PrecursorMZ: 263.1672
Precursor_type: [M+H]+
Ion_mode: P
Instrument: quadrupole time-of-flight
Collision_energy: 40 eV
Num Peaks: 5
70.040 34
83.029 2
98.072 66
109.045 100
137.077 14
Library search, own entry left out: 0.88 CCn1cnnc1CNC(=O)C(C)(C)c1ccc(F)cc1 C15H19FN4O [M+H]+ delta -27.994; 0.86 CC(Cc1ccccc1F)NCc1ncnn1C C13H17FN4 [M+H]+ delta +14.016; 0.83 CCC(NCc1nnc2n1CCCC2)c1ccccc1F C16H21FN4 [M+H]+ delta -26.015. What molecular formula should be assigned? C14H19FN4. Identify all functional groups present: secondary amine; benzene ring; aryl fluoride. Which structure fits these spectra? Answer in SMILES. CCn1cnnc1CNC(C)Cc1ccc(F)cc1.
